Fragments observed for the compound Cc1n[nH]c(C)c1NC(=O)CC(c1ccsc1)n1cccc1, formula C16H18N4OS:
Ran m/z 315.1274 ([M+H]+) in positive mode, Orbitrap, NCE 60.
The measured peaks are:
111.026:100 110.071:54 138.066:42 137.006:21 42.034:10 162.037:10 67.054:8 69.045:7
